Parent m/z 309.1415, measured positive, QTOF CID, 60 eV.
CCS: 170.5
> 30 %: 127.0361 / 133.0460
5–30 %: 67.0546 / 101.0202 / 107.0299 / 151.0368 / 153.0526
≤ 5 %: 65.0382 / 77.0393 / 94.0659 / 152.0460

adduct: [M+H]+
formula: C16H18F2N2O2
smiles: N#CC1(C(=O)NCC(O)Cc2ccc(F)cc2F)CCCC1
